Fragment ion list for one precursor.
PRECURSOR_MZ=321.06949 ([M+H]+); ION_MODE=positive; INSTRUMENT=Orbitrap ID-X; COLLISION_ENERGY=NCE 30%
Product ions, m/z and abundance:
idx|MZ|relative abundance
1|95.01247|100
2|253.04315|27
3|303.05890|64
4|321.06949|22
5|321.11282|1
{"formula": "C18H12N2O2S", "smiles": "O=C(Nc1ccccc1-c1nc2ccccc2s1)c1ccco1"}
